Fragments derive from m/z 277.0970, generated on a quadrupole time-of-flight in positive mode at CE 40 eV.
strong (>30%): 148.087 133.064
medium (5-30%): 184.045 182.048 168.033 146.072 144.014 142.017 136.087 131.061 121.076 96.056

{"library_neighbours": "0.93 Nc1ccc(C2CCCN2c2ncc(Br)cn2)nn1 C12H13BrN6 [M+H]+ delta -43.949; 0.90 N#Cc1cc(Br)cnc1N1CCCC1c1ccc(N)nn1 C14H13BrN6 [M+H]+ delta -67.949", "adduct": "[M+H]+", "formula": "C12H13ClN6", "fragments": "182.048 C8H9ClN3+; 148.087 C8H10N3+; 146.072 C8H8N3+; 142.017 C5H5ClN3+; 133.064 C7H7N3+", "groups": "pyrrolidine, pyrimidine, aryl chloride", "smiles": "Nc1ccc(C2CCCN2c2ncc(Cl)cn2)nn1", "name": "6-[1-(5-chloropyrimidin-2-yl)pyrrolidin-2-yl]pyridazin-3-amine"}
